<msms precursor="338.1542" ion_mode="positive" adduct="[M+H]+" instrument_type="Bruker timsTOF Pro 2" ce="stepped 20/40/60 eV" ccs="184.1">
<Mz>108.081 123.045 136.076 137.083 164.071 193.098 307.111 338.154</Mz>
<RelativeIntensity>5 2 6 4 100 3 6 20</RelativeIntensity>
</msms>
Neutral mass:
337.1460
Annotated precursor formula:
C16H24N3O3S+
Label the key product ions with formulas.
307.111 C15H19N2O3S+; 164.071 C9H10NO2+; 137.083 C8H11NO+; 136.076 C8H10NO+; 108.081 C7H10N+
Looking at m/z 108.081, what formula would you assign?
C7H10N+
Neutral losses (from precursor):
CH5N (methylamine) to 307.111
Formula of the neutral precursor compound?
C16H23N3O3S
Anyone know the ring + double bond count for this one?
7
What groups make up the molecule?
amide, thioether, pyridine
Which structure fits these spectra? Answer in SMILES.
CCc1cc(C(=O)N(CC(=O)NC)CC2CSC2)cn(C)c1=O
